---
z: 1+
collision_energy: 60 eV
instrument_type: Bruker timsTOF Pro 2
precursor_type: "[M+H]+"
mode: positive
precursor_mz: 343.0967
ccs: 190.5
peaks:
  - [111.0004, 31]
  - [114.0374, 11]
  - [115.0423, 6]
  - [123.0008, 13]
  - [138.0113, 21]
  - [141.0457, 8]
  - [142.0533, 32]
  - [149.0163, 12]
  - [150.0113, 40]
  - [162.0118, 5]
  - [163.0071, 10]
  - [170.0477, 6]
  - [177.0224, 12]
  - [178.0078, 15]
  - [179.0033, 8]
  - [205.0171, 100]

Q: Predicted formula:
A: C17H15ClN4O2
Q: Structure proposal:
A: c1nc(OC)c(NC(=O)c2cnn(-c3cccc(Cl)c3)c2)cc1C
